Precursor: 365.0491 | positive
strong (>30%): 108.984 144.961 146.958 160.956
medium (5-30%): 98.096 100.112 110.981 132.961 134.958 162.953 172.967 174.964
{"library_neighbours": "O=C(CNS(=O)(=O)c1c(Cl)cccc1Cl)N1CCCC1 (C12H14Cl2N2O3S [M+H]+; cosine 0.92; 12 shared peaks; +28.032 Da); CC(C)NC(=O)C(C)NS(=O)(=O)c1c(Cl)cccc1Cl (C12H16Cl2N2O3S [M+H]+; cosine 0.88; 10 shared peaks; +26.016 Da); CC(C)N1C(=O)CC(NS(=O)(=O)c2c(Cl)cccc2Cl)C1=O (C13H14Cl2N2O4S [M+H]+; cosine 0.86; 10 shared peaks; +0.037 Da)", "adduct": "[M+H]+", "formula": "C14H18Cl2N2O3S", "rdbe": "6", "groups": "amide, sulfonamide, benzene ring, aryl chloride", "smiles": "O=C(CNS(=O)(=O)c1c(Cl)cccc1Cl)N1CCCCCC1", "instrument": "Bruker timsTOF Pro 2", "collision_energy": "60 eV", "ccs": "176.2"}
